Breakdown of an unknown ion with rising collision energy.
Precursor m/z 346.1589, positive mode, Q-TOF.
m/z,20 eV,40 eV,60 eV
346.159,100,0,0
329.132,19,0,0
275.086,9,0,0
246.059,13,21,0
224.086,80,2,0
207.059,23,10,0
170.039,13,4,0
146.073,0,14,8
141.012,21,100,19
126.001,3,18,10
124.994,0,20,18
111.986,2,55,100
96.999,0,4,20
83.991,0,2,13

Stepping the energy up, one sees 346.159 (C18H24N3O2S+) lose its lead to 111.986 (C4H2NOS+).
ADDUCT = [M+H]+
FRAGMENTS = 329.132 C18H21N2O2S+, 224.086 C10H14N3OS+, 207.059 C10H11N2OS+, 170.039 C6H8N3OS+, 141.012 C5H5N2OS+, 126.001 C5H4NOS+, 124.994 C5H3NOS+, 111.986 C4H2NOS+
FORMULA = C18H23N3O2S
SMILES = c1(C)cc(OC2CCN(C(=O)c3csc(CN)n3)CC2)ccc1C
NAME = 1-{4-[4-(3,4-dimethylphenoxy)piperidine-1-carbonyl]-1,3-thiazol-2-yl}methanamine
